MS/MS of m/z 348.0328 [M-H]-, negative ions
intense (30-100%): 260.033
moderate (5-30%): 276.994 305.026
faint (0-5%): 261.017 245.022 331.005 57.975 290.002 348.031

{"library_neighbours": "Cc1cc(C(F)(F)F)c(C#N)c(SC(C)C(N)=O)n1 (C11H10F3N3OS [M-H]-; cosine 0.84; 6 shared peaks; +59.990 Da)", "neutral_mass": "349.0400", "formula": "C14H12ClN5O2S", "fragments": "305.026 C13H10ClN4OS-; 276.994 C11H6ClN4OS-", "class": "Azoles / Pyrazoles", "name": "HS38", "smiles": "CC(Sc1nc2c(cnn2-c2cccc(Cl)c2)c(=O)[nH]1)C(N)=O", "instrument": "Orbitrap ID-X", "collision_energy": "30% (normalized)"}
